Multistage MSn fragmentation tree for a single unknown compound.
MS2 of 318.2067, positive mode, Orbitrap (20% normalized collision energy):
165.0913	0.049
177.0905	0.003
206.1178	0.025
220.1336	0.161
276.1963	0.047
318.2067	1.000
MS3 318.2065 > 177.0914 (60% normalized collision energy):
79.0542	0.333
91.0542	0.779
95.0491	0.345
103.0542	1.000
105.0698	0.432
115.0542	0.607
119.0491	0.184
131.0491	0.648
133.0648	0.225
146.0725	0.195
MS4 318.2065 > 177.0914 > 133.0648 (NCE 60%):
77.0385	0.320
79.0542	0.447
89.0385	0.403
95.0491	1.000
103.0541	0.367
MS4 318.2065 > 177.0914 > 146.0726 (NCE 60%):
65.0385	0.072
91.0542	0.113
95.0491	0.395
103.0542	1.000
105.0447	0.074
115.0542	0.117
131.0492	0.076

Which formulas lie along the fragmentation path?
C19H28NO3+ -(C8H15NO)-> C11H13O2+ -(C2H4O)-> C9H9O+
C19H28NO3+ -(C8H15NO)-> C11H13O2+ -(CH3O)-> C10H10O+
1. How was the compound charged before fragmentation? [M+H]+
2. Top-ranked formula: C19H27NO3
3. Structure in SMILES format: CC(C)CC1CN2CCc3cc(OC)c(OC)cc3C2CC1=O
